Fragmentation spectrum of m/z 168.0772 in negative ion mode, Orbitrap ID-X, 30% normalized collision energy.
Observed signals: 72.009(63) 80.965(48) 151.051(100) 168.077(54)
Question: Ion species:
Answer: [M-H]-
Question: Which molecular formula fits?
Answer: C7H11N3O2
Question: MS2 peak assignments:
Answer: 151.051 C7H7N2O2-, 72.009 C2H2NO2-
